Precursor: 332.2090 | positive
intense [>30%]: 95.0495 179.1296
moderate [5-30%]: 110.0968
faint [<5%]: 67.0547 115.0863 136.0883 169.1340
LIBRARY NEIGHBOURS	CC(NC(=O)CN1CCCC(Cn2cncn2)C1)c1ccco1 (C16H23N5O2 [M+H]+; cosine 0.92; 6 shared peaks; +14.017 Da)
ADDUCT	[M+H]+
NEUTRAL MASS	331.2008
FORMULA	C17H25N5O2
FRAGMENTS	179.1296 C9H15N4+, 136.0883 C7H10N3+, 110.0968 C7H12N+, 95.0495 C6H7O+
SMILES	Cc1ccc(CN(C)C(=O)CN2CCCC(Cn3cncn3)C2)o1
NAME	N-methyl-N-[(5-methylfuran-2-yl)methyl]-2-{3-[(1H-1,2,4-triazol-1-yl)methyl]piperidin-1-yl}acetamide
INSTRUMENT	Bruker timsTOF Pro 2
COLLISION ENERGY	40 eV
CCS	179.7
